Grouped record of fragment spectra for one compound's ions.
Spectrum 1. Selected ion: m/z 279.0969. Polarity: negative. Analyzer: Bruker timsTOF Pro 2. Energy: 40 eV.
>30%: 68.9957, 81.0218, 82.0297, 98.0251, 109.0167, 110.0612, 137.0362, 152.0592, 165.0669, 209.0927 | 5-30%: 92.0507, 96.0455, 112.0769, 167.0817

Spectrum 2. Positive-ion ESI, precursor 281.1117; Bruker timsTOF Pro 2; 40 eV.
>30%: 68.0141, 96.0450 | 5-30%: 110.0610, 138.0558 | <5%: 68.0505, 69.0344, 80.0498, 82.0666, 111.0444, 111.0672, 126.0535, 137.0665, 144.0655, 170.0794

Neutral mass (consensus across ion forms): 280.1042 from 279.0969 as [M-H]-; 280.1044 from 281.1117 as [M+H]+
Question: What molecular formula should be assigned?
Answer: C11H15F3N2O3
Question: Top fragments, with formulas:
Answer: from the [M-H]- precursor, 165.0669 C8H9N2O2-; 152.0592 C7H8N2O2-; 137.0362 C6H5N2O2-; 110.0612 C6H8NO-; 82.0297 C4H4NO-
Question: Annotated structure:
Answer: CCc1noc(C)c1C(=O)NCC(C)(O)C(F)(F)F
